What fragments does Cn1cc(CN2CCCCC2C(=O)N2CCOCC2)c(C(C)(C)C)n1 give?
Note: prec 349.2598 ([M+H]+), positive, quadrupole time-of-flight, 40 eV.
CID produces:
{97.0768, 0.09}
{109.0768, 0.18}
{123.0923, 0.03}
{151.1240, 1.00}
CCS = 189.3
